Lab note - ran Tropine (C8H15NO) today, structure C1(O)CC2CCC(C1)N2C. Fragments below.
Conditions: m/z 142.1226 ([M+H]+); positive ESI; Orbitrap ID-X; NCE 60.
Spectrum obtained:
tall: 96.080 [C6H10N+] 67.054 [C5H7+]. medium: 124.112 [C8H14N+] 70.065 [C4H8N+] 68.049 [C4H6N+] 93.070 [C7H9+] 91.054 [C7H7+] 142.122 [C8H16NO+] 94.065 [C6H8N+] 42.034 [C2H4N+] 82.065 [C5H8N+] 81.057 [C5H7N+].
